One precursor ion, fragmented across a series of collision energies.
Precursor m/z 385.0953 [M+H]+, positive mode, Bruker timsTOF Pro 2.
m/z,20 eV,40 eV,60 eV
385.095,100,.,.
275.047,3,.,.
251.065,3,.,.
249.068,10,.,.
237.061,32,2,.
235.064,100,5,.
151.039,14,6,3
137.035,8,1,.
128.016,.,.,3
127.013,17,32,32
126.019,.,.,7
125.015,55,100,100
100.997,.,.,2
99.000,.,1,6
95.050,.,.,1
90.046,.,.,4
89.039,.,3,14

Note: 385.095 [C20H18ClN2O4+] is the top peak at low CE, replaced by 125.015 [C7H6Cl+] once the energy is high.
1. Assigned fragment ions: 235.064 C12H12ClN2O+; 151.039 C8H7O3+; 125.015 C7H6Cl+; 89.039 C7H5+
2. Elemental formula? C20H17ClN2O4
3. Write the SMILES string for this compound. COc1ccc(C(=O)Nc2ccc(=O)n(Cc3ccccc3Cl)c2)c(O)c1
